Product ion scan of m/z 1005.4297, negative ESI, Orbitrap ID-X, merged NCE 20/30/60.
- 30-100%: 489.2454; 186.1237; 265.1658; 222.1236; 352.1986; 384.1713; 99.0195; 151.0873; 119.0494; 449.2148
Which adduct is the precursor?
[M-H]-
State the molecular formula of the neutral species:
C43H66N12O12S2
Unsaturation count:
17
So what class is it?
Organic acids and derivatives > Carboxylic acids and derivatives > Amino acids, peptides, and analogues
Natural-product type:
Amino acids and Peptides; Oligopeptides
Functional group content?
amide; lactam; phenol; primary amine; benzene ring; pyrrolidine
What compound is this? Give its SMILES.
C(CC(N)=O)C1NC(=O)C(C(C)CC)NC(=O)C(Cc2ccc(O)cc2)NC(=O)C(N)CSSCC(C(=O)N2CCCC2C(=O)NC(CC(C)C)C(=O)NCC(N)=O)NC(=O)C(CC(N)=O)NC1=O
Identity:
oxystin
